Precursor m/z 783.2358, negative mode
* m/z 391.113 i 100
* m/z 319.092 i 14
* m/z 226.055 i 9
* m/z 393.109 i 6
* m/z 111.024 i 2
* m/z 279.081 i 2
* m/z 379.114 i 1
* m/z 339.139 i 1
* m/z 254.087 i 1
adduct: [2M-H]-
neutral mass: 392.1206
formula: C19H21FN2O4S
precursor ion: C38H41F2N4O8S2-
smiles: CC(Oc1cccc(F)c1)C(=O)Nc1ccc(S(=O)(=O)NCC2CC2)cc1
instrument: Bruker timsTOF Pro 2
collision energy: stepped 20/40/60 eV
ccs: 260.3
